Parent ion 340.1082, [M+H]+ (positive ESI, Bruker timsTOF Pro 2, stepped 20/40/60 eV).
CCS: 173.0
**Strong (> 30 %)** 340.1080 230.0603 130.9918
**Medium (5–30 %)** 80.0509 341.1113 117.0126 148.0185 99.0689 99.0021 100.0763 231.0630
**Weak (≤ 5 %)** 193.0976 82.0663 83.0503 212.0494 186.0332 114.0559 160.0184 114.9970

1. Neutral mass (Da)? 339.1001
2. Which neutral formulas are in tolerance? C13H17N5O4S (+2.4 ppm), C11H19FN3O6P (+4.0 ppm), C10H19Cl2N7O2 (+9.4 ppm); 75 CHNOPSFCl formulas within 10 ppm
3. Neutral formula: C13H17N5O4S
4. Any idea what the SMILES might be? C1(c2noc(C3CCC(CNS(=O)(=O)c4c[nH]cn4)O3)n2)CC1
